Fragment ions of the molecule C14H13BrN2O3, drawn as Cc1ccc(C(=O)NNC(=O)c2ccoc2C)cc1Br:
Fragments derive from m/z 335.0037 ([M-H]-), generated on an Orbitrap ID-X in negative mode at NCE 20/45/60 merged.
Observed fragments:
41.998 235 = CNO- | 78.918 686 = Br- | 81.034 41 = C5H5O- | 124.040 34 = C6H6NO2- | 125.024 47
165.030 72 = C7H5N2O3- | 226.982 94 = C8H8BrN2O- | 252.961 38 = C9H6BrN2O2- | 335.004 999 = C14H12BrN2O3-
